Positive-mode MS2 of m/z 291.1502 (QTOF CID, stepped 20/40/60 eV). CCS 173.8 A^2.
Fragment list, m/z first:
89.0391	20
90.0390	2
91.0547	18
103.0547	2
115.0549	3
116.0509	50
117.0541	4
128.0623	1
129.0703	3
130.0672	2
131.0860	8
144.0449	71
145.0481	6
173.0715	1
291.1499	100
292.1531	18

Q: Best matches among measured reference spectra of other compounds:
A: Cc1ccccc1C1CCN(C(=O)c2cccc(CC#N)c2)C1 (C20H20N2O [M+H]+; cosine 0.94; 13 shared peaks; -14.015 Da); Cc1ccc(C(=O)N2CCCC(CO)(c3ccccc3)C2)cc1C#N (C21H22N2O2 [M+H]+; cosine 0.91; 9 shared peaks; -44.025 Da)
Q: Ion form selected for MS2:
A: [M+H]+
Q: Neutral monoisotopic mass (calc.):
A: 290.1419
Q: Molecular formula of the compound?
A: C19H18N2O
Q: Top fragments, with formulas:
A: 144.0449 C9H6NO+; 131.0860 C10H11+; 116.0509 C8H6N+; 91.0547 C7H7+; 89.0391 C7H5+
Q: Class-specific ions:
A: 91.0547 = benzyl/tropylium
Q: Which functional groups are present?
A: amide; nitrile; benzene ring; pyrrolidine
Q: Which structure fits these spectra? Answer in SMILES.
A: Cc1c(C#N)cccc1C(=O)N1CCC(c2ccccc2)C1
